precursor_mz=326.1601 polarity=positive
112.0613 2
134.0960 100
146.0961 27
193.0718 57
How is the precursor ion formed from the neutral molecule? [M+H]+
Give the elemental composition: C17H19N5O2
Parent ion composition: C17H20N5O2+
What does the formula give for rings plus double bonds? 11
Molecular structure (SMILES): Cn1c(=O)c2[nH]c(CN3CCc4ccccc4C3)nc2n(C)c1=O
Identify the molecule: 8-(3,4-dihydroisoquinolin-2(1H)-ylmethyl)-1,3-dimethyl-3,9-dihydro-1H-purine-2,6-dione
MS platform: Orbitrap ID-X
Energy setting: 30% (normalized)
